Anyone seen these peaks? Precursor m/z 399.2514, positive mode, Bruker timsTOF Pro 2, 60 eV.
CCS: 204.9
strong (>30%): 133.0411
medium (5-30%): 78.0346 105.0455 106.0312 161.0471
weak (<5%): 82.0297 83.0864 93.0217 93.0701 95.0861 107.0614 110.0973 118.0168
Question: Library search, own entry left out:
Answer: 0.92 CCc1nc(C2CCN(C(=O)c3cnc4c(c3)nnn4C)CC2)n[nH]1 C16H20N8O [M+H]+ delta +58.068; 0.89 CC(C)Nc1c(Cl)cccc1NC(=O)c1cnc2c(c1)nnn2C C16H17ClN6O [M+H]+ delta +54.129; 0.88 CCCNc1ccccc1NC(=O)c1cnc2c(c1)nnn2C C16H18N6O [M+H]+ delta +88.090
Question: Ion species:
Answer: [M+H]+
Question: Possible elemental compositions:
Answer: C21H30N6O2 (+2.8 ppm), C26H32F2O (+5.0 ppm), C16H28F2N10 (-6.3 ppm), C14H35N6O5P (+8.7 ppm); 55 CHNOPSFCl formulas within 10 ppm
Question: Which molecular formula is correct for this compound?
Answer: C21H30N6O2
Question: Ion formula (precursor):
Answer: C21H31N6O2+
Question: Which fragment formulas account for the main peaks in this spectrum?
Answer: 161.0471 C7H5N4O+, 83.0864 C6H11+, 78.0346 C5H4N+
Question: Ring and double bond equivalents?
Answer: 10
Question: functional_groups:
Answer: amide; pyridine
Question: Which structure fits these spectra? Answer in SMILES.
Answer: CC(=C)C(C)(C)C(=O)NC1CCCCCN(C(=O)c2cnc3c(c2)nnn3C)C1
Question: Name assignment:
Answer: 2,2,3-trimethyl-N-(1-{3-methyl-3H-[1,2,3]triazolo[4,5-b]pyridine-6-carbonyl}azocan-3-yl)but-3-enamide
